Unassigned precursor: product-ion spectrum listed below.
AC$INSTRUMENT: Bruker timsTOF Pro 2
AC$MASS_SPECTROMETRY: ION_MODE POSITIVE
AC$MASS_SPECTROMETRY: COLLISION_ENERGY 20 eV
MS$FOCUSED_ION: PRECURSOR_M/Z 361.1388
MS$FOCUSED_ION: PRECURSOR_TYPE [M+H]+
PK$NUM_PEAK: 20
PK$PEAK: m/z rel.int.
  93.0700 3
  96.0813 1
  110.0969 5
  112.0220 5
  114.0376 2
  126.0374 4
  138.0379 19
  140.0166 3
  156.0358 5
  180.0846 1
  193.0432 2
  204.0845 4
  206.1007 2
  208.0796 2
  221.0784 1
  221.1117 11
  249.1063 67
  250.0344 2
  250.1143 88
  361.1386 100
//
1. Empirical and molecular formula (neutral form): C19H21FN2O2S
2. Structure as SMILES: Cc1nc(COc2ccc(F)cc2)sc1C(=O)NCC1(C2CC2)CC1
